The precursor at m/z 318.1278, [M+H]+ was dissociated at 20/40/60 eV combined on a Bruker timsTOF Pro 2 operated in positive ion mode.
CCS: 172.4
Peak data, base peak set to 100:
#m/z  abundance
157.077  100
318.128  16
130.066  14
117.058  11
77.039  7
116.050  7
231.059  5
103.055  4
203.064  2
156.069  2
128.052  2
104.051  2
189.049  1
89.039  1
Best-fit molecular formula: C16H19N3O2S
Which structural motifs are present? amide; thioether; benzene ring; morpholine; pyrazole
Write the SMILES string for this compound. c1cccc(-n2ccc(CSCC(=O)N3CCOCC3)n2)c1
